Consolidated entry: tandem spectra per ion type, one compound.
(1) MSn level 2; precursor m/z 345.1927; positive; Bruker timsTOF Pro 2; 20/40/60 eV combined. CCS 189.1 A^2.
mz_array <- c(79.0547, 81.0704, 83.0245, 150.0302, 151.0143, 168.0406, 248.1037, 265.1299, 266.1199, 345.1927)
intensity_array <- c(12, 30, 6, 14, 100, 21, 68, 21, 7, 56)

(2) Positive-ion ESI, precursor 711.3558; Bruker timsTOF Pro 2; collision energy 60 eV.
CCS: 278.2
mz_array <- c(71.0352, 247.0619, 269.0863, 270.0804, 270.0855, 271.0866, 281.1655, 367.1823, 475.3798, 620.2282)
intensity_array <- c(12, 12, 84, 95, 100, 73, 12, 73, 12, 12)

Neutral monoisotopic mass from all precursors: 344.1854 from 345.1927 as [M+H]+; 344.1833 from 711.3558 as [2M+Na]+.
FORMULA: C18H24N4O3
FRAGMENTS: from the [2M+Na]+ precursor, 270.0855 C12H13N3NaO3+
SMILES: Cn1nc(C(=O)NC2CC=CCC2)c(O)c1C(=O)NC1CC=CCC1
